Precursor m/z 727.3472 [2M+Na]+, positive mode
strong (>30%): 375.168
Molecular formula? C21H24N2O3. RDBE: 11. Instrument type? Bruker timsTOF Pro 2. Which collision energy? 40 eV. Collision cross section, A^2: 267.4.
